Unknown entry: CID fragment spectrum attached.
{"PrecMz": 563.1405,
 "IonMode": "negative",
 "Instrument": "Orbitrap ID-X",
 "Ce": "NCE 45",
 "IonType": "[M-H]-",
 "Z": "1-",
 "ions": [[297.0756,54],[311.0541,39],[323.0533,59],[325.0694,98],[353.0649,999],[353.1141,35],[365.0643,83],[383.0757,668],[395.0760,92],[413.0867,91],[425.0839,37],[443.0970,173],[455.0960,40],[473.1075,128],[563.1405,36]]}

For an [M-H]- ion, the uncharged species has mass 563.1405 + 1.0073 = 564.1478 Da.
391 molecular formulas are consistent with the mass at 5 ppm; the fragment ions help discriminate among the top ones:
C22H24ClF2N10O2P 0.0 ppm, 94%
C28H25FN4O6S -0.2 ppm, 100%
C26H28O14 -0.2 ppm, 99%
C28H31ClFO7P -0.4 ppm, 99%
Tie-break: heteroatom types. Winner C26H28O14 (-0.2 ppm, RDBE 13); runner-up C28H25FN4O6S needs more element kinds.
Candidate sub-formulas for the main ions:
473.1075 C23H21O11-, loss of C3H6O3
443.0970 C22H19O10-, loss of C4H8O4
413.0867 C21H17O9-, loss of C5H10O5
395.0760 C21H15O8-, loss of C5H12O6
383.0757 C20H15O8-, loss of a hexose (C6H12O6)
365.0643 C20H13O7-, loss of C6H14O7
353.0649 C19H13O7-, loss of C7H14O7
325.0694 C18H13O6-, loss of C8H14O8
323.0533 C18H11O6-, loss of C8H16O8
What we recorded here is Schaftoside, with formula C26H28O14 and SMILES O=c1cc(-c2ccc(O)cc2)oc2c(C3OCC(O)C(O)C3O)c(O)c(C3OC(CO)C(O)C(O)C3O)c(O)c12.
